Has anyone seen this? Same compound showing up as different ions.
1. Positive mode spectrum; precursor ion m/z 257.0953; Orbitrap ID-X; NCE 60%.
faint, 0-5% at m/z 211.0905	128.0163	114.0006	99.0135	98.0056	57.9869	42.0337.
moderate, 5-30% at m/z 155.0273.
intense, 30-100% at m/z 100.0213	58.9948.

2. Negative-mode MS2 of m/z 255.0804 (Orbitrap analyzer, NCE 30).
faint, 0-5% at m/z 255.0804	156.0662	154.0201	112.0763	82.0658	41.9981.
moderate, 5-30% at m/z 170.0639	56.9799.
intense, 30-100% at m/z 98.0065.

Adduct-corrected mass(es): 256.0880 from 257.0953 as [M+H]+, 256.0877 from 255.0804 as [M-H]-.
1. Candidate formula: C11H16N2O3S
2. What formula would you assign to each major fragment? from the [M+H]+ precursor, 211.0905 C10H15N2OS+, 155.0273 C6H7N2OS+, 128.0163 C5H6NOS+, 100.0213 C4H6NS+, 99.0135 C4H5NS+
3. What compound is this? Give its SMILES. Cc1ncc(C(=O)NC(CC(C)C)C(=O)O)s1
